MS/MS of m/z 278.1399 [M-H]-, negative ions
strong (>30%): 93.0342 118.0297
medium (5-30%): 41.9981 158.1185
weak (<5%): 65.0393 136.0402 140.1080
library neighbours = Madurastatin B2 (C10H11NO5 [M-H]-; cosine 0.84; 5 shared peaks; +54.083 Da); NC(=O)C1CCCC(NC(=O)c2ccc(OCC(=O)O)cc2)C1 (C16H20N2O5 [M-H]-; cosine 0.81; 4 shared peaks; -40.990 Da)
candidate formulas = C15H21NO4 (+0.4 ppm), C10H22ClN5O2 (+3.5 ppm), C12H22FNO5 (-3.7 ppm), C16H17N5 (-4.4 ppm); 8 CHNOPSFCl formulas within 5 ppm
formula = C15H21NO4
class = Benzenoids > Benzene and substituted derivatives > Benzoic acids and derivatives
name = Salcaprozic acid
smiles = O=C(O)CCCCCCCNC(=O)c1ccccc1O
instrument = Orbitrap ID-X
collision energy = NCE 60%
